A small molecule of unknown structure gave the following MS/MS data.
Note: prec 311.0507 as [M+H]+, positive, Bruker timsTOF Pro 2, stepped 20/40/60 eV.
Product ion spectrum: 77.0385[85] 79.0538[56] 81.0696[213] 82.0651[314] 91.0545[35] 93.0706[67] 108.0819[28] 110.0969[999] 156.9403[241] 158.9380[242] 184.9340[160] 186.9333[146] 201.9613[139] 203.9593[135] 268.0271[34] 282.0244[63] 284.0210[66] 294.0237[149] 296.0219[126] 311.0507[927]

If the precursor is [M+H]+, then M = 311.0507 - 1.0073 = 310.0434 Da.
Elemental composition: C12H15BrN4O, +1.6 ppm, RDBE 7.
Interpreting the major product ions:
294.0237 C12H13BrN3O+, loss of ammonia (H3N)
201.9613 C5H5BrN3O+, loss of C7H11N
184.9340 C5H2BrN2O+, loss of C7H14N2
156.9403 C4H2BrN2+, loss of C8H14N2O
110.0969 C7H12N+, loss of C5H4BrN3O
93.0706 C7H9+, loss of C5H7BrN4O
82.0651 C5H8N+, loss of C7H8BrN3O
81.0696 C6H9+, loss of C6H7BrN4O
77.0385 C6H5+, loss of C6H11BrN4O
Formula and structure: C12H15BrN4O; O=C(NC1CCNC12CCC2)c1ncc(Br)cn1
